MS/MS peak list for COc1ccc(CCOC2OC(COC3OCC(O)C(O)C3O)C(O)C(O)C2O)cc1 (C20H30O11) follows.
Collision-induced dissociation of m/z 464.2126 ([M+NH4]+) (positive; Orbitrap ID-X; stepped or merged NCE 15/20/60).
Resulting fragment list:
69.033 23% C4H5O+
73.028 49% C3H5O2+
85.028 39% C4H5O2+
97.028 22% C5H5O2+
133.049 29% C5H9O4+
135.080 100% C9H11O+
145.049 31% C6H9O4+
259.081 20% C11H15O7+
267.123 21% C14H19O5+
295.103 20% C11H19O9+
315.144 17% C15H23O7+
464.213 25%
